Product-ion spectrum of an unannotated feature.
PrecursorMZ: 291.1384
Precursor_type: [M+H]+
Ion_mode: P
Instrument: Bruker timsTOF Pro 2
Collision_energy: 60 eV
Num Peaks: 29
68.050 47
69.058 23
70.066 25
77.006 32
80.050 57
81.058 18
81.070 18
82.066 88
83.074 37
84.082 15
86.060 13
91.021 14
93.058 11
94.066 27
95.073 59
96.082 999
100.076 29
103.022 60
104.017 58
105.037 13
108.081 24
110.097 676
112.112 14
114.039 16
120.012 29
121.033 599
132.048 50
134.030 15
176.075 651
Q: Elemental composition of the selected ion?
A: C12H23N2O4S+
Q: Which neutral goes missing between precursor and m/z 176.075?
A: C5H9NO2
Q: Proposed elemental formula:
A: C12H22N2O4S
Q: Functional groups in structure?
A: amide, tertiary amine, morpholine
Q: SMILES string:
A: CC1CCN(CC(=O)N2CCOCC2)CCS1(=O)=O
